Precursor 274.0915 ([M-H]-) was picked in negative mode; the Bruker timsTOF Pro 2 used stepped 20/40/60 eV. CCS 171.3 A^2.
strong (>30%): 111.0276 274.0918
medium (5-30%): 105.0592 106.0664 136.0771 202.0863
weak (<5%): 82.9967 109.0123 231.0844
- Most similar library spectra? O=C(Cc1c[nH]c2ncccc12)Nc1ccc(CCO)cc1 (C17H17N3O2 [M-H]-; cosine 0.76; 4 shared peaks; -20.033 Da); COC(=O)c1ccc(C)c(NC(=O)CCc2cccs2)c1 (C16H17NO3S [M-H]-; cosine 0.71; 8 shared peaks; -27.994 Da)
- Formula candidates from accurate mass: C10H20F3NS2 (-0.5 ppm), C6H19FN5O2PS (+2.4 ppm), C15H17NO2S (+2.8 ppm), C10H17F4NOS (+7.6 ppm); 24 CHNOPSFCl formulas within 10 ppm
- what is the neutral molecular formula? C15H17NO2S
- Parent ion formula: C15H16NO2S-
- Count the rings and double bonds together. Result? 8
- Structure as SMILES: COCc1cccc(NC(=O)CCc2cccs2)c1
